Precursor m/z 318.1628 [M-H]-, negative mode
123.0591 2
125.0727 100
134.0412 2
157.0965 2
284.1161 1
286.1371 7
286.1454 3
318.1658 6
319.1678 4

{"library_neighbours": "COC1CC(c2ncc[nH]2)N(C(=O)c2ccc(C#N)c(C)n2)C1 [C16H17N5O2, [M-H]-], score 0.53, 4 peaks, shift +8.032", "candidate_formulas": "C18H26NO2P (-0.1 ppm), C10H22FN9S (-0.7 ppm), C17H22FN3O2 (+1.5 ppm), C12H23ClFN7 (+4.2 ppm), C12H20F3N7 (-9.9 ppm); 22 CHNOPSFCl formulas within 10 ppm", "formula": "C17H22FN3O2", "neutral_losses": "CH4O (methanol) to 286.1371", "rdbe": "8", "smiles": "COC1CC(C(=O)NCCc2c[nH]c3ccc(F)cc23)N(C)C1", "instrument": "Bruker timsTOF Pro 2", "collision_energy": "40 eV", "ccs": "170.6"}
